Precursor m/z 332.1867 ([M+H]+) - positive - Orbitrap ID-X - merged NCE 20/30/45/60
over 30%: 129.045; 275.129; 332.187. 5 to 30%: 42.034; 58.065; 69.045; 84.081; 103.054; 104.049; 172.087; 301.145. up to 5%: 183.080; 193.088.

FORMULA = C20H21N5
FRAGMENTS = 301.145 C19H17N4+, 275.129 C17H15N4+, 84.081 C5H10N+, 69.045 C3H5N2+, 58.065 C3H8N+, 42.034 C2H4N+
RDBE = 13
SMILES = CN1CCN(c2nnc(-c3ccccc3)c(-c3ccccc3)n2)CC1
